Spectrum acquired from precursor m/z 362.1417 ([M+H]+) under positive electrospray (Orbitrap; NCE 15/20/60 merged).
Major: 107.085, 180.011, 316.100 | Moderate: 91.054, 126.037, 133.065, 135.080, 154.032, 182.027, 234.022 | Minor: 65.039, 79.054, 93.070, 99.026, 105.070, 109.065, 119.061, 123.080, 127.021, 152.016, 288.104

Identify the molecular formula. C19H23NO4S
Top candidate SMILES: C1(C)=C(C)CC2C(=O)N(c3sc(C)c(C)c3C(=O)OCC)C(=O)C2C1
